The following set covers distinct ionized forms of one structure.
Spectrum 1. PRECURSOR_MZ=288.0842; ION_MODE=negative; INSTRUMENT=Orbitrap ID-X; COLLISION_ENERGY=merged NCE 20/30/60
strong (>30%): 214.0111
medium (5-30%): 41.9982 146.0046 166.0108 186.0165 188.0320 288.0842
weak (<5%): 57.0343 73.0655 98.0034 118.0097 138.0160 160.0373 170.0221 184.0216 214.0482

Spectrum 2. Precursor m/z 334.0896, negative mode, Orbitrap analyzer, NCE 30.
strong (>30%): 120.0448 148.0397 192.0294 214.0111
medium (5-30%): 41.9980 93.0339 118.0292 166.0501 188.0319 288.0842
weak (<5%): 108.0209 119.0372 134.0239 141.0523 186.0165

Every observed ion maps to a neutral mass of 289.0915 from 288.0842 as [M-H]-, 289.0914 from 334.0896 as [M+HCOO]-.
{"formula": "C13H14F3NO3", "fragments": "from the [M+HCOO]- precursor, 288.0842 C13H13F3NO3-, 148.0397 C8H6NO2-, 120.0448 C7H6NO-, 118.0292 C7H4NO-, 41.9980 CNO-", "name": "tert-Butyl (3-formyl-5-(trifluoromethyl)phenyl)carbamate", "smiles": "CC(C)(C)OC(=O)Nc1cc(C=O)cc(C(F)(F)F)c1"}
